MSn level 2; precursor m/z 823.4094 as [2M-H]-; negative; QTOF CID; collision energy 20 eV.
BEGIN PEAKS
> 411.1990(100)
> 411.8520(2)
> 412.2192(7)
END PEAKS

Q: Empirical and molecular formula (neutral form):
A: C20H27F3N4O2
Q: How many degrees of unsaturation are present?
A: 8
